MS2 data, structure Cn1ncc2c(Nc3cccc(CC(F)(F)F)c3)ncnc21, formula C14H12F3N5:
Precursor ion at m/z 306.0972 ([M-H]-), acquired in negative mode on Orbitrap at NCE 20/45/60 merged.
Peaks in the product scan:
306.097, 100; 223.048, 22; 65.014, 14; 64.006, 14; 79.030, 9; 290.065, 8; 199.048, 5; 203.042, 3; 263.054, 3
